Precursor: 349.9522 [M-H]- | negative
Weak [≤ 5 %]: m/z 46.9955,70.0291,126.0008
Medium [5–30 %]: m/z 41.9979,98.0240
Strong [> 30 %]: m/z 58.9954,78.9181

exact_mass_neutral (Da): 350.9598
Give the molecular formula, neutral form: C11H14BrNO3S2
Structure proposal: O=C(NCC1(O)CSCCSC1)c1ccc(Br)o1
What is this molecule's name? 5-Bromo-N-[(6-hydroxy-1,4-dithiepan-6-yl)methyl]furan-2-carboxamide
Instrument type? Orbitrap ID-X
Which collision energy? NCE 60
